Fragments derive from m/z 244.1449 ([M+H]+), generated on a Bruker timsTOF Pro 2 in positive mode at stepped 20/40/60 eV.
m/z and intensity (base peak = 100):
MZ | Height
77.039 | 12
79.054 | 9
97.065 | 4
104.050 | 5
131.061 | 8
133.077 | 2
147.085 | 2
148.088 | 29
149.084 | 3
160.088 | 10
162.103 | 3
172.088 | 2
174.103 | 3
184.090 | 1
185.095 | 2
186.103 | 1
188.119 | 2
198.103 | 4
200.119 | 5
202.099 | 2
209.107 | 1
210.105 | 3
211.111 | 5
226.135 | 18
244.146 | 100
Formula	C14H17N3O
Smiles	c1c(C)nc(NC2CC3CCC2O3)c(C#N)c1C
